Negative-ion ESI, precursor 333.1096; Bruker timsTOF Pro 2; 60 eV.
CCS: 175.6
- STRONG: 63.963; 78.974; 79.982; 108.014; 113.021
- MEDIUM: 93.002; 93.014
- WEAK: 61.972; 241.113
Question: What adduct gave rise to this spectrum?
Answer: [M-H]-
Question: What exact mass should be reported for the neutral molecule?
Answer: 334.1163
Question: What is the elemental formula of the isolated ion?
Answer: C14H19F2N2O3S-
Question: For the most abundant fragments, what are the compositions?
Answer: 113.021 C6H3F2-; 108.014 C2H6NO2S-; 93.014 C6H2F-; 93.002 C2H5O2S-; 79.982 H2NO2S-; 78.974 HNO2S-; 63.963 O2S-
Question: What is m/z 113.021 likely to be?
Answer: C6H3F2-
Question: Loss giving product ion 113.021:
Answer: C8H16N2O3S
Question: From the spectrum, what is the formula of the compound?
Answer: C14H20F2N2O3S
Question: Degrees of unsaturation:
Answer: 5
Question: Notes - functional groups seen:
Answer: amide; sulfonamide; benzene ring; aryl fluoride
Question: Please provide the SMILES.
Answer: N(C(=O)CNS(=O)(=O)CC)C(c1ccc(F)c(F)c1)C(C)C
